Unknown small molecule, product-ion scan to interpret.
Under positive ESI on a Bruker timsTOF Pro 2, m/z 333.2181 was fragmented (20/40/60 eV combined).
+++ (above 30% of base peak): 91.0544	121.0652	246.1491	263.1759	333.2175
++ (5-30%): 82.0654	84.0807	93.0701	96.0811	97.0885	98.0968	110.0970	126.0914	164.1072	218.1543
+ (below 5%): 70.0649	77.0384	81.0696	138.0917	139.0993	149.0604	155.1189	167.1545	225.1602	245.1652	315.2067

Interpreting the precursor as [M+H]+ gives M = 333.2181 - 1.0073, i.e. 332.2108 Da.
Candidates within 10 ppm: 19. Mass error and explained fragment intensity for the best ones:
C12H28N8OS +0.4 ppm, 93%
C19H28N2O3 +2.5 ppm, 97%
C14H29ClN6O +5.1 ppm, 70%
C13H29N6O2P +5.6 ppm, 97%
C12H25FN8O2 +7.1 ppm, 96%
Parsimony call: C19H28N2O3 (+2.5 ppm, RDBE 7) beats C13H29N6O2P, which covers the fragments equally but needs more heteroatom kinds.
Assign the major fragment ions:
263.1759 C15H23N2O2+, loss of C4H6O
246.1491 C15H20NO2+, loss of C4H9NO
218.1543 C14H20NO+, loss of C5H9NO2
121.0652 C8H9O+, loss of C11H20N2O2
98.0968 C6H12N+, loss of C13H17NO3
96.0811 C6H10N+, loss of C13H19NO3
91.0544 C7H7+, loss of C12H22N2O3
84.0807 C5H10N+, loss of C14H19NO3; tetrahydropyridinium (piperidine type)
82.0654 C5H8N+, loss of C14H21NO3
Suggested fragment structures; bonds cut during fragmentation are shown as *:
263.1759 *NCC1CCCN(C(=O)COc2cccc(C)c2)C1
246.1491 *CC1CCCN(C(=O)COc2cccc(C)c2)C1
121.0652 *COc1cccc(C)c1
98.0968 *CC1CCCN(*)C1
The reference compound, c1(OCC(=O)N2CCCC(CNC(=O)CCC)C2)cccc(C)c1, has the formula C19H28N2O3.
